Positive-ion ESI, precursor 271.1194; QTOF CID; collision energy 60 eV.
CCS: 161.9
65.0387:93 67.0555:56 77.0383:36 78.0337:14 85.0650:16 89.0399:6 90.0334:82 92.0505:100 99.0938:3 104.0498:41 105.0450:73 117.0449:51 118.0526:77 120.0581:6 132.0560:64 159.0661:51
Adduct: [M+H]+
Neutral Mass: 270.1117
Formula: C14H14N4O2
Fragments: 118.0526 C7H6N2+; 105.0450 C6H5N2+; 65.0387 C5H5+
Rdbe: 10
Smiles: c1ccc2c(-c3noc(C4CCOCC4)n3)n[nH]c2c1
